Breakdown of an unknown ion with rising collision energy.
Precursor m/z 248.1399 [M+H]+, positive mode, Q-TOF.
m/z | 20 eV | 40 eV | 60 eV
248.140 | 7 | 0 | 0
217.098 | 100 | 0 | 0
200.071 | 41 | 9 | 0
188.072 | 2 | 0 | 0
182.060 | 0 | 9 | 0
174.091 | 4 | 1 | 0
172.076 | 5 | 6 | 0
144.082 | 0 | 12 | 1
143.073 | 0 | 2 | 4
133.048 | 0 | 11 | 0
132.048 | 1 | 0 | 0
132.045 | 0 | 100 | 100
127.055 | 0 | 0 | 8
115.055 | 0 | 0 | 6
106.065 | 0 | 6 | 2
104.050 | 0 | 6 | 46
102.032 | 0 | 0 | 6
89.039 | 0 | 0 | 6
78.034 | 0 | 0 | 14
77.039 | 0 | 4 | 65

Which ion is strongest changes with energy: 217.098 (C12H13N2O2+) at the low end, 132.045 (C8H6NO+) at the high end.
Question: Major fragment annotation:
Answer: 217.098 C12H13N2O2+; 200.071 C12H10NO2+; 144.082 C10H10N+; 132.045 C8H6NO+; 104.050 C7H6N+; 78.034 C5H4N+; 77.039 C6H5+
Question: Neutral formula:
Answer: C13H17N3O2
Question: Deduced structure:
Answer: CNCc1cccc(NC(=O)C2(C(N)=O)CC2)c1
